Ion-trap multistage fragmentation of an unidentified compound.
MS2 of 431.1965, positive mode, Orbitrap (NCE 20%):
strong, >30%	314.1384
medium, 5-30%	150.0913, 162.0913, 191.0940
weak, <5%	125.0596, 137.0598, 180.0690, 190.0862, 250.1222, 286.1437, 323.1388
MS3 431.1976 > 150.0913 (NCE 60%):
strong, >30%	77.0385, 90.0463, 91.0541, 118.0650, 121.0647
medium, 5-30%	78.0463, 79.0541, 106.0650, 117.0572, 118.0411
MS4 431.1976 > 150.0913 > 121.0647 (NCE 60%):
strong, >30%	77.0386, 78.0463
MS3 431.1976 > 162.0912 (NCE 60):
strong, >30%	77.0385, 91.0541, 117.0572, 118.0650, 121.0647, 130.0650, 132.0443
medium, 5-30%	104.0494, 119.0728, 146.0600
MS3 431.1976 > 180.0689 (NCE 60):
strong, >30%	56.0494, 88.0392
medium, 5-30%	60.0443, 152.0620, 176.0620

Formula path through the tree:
C26H27N2O4+ -(C17H15NO3)-> C9H12NO+ -(CH3N)-> C8H9O+
C26H27N2O4+ -(C16H15NO3)-> C10H12NO+
C26H27N2O4+ -(C14H19O4)-> C12H8N2+
- State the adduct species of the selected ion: [M+H]+
- Based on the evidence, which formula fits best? C26H26N2O4
- Top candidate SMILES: COc1ccc(C(CNC(=O)COc2ccccc2OC)c2c[nH]c3ccccc23)cc1
- Name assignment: N-[2-(1H-indol-3-yl)-2-(4-methoxyphenyl)ethyl]-2-(2-methoxyphenoxy)acetamide
